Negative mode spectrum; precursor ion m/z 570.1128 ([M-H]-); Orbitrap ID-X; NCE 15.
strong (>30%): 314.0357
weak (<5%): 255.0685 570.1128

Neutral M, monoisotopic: 571.1212
Which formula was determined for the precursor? C27H26Cl2N5O3S-
So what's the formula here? C27H27Cl2N5O3S
Hydrogen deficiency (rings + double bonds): 16
Q: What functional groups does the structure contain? amide; sulfonamide; guanidine; benzene ring; aryl chloride
Inferred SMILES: c1(Cl)ccc(C2=NN(C(=NC(C(N)=O)C(C)C)NS(=O)(=O)c3ccc(Cl)cc3)CC2c2ccccc2)cc1
